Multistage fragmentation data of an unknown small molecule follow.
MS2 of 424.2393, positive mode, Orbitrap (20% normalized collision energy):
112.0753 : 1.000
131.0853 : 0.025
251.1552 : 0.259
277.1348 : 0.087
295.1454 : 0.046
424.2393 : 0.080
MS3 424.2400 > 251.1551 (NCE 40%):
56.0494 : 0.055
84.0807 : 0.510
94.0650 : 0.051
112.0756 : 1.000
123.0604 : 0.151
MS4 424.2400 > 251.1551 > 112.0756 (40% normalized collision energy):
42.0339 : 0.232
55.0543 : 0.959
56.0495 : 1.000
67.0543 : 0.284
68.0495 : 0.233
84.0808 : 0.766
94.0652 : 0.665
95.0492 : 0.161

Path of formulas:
C25H31FN3O2+ -(C11H11NO)-> C14H20FN2O+ -(C8H10FN)-> C6H10NO+
Q: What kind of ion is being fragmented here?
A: [M+H]+
Q: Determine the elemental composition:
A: C25H30FN3O2
Q: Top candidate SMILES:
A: Cc1ccc(CNC(=O)C2CCN(C(=O)NC3CC(c4ccccc4)C3)CC2)cc1F
